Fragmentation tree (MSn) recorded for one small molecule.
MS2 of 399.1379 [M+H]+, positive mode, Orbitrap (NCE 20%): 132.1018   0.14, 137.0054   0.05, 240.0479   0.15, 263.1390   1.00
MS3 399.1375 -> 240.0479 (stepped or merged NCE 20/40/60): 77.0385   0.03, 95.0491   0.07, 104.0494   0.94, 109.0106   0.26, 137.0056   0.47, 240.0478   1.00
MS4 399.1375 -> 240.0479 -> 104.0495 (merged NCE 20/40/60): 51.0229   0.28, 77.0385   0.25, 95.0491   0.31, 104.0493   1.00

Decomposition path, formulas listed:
C21H23N2O4S+ -(C7H13NO3)-> C14H10NOS+ -(C7H4OS)-> C7H6N+
1. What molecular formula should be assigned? C21H22N2O4S
2. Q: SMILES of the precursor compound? O=C(C(c1ccccc1)n1sc2ccccc2c1=O)N1CC(CO)C(CO)C1
